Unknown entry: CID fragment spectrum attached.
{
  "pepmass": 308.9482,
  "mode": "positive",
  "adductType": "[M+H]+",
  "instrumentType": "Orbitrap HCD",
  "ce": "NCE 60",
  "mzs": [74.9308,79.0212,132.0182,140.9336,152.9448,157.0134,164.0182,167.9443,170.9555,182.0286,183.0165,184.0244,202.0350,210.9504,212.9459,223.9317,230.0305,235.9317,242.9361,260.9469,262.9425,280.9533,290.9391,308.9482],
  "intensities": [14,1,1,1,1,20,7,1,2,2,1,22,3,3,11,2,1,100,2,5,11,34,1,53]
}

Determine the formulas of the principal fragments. 280.9533 C8H5BrF3N2O+, 262.9425 C8H3BrF3N2+, 260.9469 C8H4BrF2N2O+, 184.0244 C8H3F3N2+, 164.0182 C8H2F2N2+. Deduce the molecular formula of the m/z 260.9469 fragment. C8H4BrF2N2O+. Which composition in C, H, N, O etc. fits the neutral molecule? C9H4BrF3N2O2. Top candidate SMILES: O=C(O)c1cn2cc(Br)cc(C(F)(F)F)c2n1.
